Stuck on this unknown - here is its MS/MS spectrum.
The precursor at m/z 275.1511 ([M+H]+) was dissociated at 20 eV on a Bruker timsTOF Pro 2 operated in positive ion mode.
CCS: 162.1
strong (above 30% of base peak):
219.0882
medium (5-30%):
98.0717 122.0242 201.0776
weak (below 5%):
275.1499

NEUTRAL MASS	274.1430
PRECURSOR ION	C14H19N4O2+
FRAGMENTS	219.0882 C10H11N4O2+; 201.0776 C10H9N4O+; 122.0242 C6H4NO2+; 98.0717 C4H8N3+
NEUTRAL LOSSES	C4H8 (butene) to 219.0882
FORMULA	C14H18N4O2
RDBE	8
GROUPS	amide; pyridine; pyrazole
SMILES	Cc1cc(NC(=O)c2cccnc2O)n(C(C)(C)C)n1
NAME	N-(1-tert-butyl-3-methyl-1H-pyrazol-5-yl)-2-hydroxypyridine-3-carboxamide
